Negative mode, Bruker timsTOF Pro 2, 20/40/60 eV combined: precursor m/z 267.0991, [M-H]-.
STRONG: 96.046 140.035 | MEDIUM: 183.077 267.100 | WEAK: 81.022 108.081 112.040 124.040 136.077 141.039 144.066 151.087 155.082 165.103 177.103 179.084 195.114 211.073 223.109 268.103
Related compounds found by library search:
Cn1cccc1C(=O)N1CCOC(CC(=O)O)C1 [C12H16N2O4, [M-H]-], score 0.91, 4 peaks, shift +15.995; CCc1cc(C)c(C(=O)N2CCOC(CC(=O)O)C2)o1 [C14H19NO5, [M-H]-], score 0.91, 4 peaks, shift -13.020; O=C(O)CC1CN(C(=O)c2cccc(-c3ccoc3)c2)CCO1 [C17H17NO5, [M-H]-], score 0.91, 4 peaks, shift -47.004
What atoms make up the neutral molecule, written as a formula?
C12H16N2O5
Determine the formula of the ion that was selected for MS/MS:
C12H15N2O5-
Groups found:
carboxylic acid; amide; morpholine
Which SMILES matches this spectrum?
CCc1ocnc1C(=O)N1CCOC(CC(=O)O)C1
